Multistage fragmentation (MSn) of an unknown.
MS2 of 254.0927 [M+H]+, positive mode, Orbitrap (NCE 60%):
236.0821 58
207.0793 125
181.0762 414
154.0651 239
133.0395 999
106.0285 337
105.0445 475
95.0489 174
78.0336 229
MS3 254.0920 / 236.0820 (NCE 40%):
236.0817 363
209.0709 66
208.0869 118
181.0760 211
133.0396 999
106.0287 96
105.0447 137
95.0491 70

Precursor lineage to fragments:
C14H12N3O2+, minus H2O gives C14H10N3O+
- Which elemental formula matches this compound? C14H11N3O2
- Propose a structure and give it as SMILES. O=C(O)c1c[nH]cc1-c1cnn(-c2ccccc2)c1
